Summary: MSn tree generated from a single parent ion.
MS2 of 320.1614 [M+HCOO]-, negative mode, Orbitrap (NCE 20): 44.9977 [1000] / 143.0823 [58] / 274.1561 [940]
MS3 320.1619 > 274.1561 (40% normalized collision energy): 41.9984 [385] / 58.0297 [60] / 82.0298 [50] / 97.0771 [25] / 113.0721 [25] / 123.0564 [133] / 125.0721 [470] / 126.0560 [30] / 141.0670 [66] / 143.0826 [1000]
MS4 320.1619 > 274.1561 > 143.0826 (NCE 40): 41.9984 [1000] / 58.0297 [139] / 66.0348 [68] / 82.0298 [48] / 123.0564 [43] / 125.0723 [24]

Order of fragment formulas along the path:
C16H22N3O4- -(CH2O2)-> C15H20N3O2- -(C9H9N)-> C6H11N2O2-
1. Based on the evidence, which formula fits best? C15H21N3O2
2. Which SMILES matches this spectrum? O=C(CC1CNCC1O)NCc1cncc2c1CCC2
